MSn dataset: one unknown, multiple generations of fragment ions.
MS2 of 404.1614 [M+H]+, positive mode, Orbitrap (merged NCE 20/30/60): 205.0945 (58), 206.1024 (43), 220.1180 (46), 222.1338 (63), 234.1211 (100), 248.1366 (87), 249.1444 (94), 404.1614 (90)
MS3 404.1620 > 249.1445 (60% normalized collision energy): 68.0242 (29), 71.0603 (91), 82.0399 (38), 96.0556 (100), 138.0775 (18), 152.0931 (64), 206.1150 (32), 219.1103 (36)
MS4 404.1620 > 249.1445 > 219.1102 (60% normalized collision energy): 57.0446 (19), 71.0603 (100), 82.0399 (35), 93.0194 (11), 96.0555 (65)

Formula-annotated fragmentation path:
C16H22N9O2S+ -(C7H7O2S)-> C9H15N9+ -(CH4N)-> C8H11N8+
- Elemental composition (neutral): C16H21N9O2S
- Structure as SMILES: O=S(=O)(c1ccc(C)cc1)N(c1nc(N(C)C)nc(N(C)C)n1)n1cnnc1
